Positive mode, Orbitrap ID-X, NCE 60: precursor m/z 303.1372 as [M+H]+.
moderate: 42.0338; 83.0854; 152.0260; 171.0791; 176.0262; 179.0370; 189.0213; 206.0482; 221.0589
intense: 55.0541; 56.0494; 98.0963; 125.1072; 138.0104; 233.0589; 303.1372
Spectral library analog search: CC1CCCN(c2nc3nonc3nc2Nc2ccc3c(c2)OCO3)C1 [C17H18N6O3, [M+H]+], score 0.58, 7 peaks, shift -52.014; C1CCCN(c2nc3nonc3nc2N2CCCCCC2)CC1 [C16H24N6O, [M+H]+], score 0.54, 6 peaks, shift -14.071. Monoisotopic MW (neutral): 302.1298. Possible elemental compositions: C16H19ClN4 (+0.3 ppm), C11H24F2N2OS2 (+0.4 ppm), C10H23FN2O5S (-4.1 ppm), C14H23FN2S2 (+4.2 ppm); 19 CHNOPSFCl formulas within 5 ppm. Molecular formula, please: C16H19ClN4. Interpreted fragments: 233.0589 C11H10ClN4+, 98.0963 C6H12N+, 55.0541 C4H7+. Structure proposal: Cc1nnc(-c2cccc(Cl)c2)nc1N1CCC(C)CC1.
